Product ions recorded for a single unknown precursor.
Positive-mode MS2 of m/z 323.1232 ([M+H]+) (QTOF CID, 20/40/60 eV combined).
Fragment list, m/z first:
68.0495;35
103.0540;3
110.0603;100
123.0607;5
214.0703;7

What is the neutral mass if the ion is [M+H]+? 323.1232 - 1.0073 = 322.1159 Da.
Of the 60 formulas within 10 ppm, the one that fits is C16H19FN2O2S (+2.5 ppm, RDBE 8).
Which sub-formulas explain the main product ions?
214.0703 C10H13FNOS+, loss of C6H7NO
123.0607 C8H8F+, loss of C8H12N2O2S
110.0603 C6H8NO+, loss of C10H12FNOS
68.0495 C4H6N+, loss of C12H14FNO2S
Product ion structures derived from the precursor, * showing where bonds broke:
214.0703 *SCC(=O)NCCc1ccc(F)cc1
123.0607 *CCc1ccc(F)cc1
110.0603 *Cc1c(C)noc1C
These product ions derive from Cc1noc(C)c1CSCC(=O)NCCc1ccc(F)cc1, molecular formula C16H19FN2O2S.
